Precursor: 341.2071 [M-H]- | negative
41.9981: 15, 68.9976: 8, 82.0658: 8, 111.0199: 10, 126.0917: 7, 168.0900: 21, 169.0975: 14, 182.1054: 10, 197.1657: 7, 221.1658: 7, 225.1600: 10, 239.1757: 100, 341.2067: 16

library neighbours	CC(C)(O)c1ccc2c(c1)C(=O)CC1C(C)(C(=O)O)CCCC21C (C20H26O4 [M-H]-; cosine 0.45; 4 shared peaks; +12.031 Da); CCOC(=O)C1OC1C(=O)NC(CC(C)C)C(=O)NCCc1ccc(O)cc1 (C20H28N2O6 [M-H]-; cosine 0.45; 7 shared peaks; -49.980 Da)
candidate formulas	C11H31N6O4P (-0.2 ppm), C17H30N2O5 (-3.2 ppm), C15H29F3N2O3 (+3.9 ppm); 14 CHNOPSFCl formulas within 5 ppm
formula	C17H30N2O5
class	Organoheterocyclic compounds > Epoxides > Oxirane carboxylic acids and derivatives
smiles	CCOC(=O)C1OC1C(=O)NC(CC(C)C)C(=O)NCCC(C)C
name	Aloxistatin
instrument	Orbitrap ID-X
collision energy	NCE 20/30/60 merged
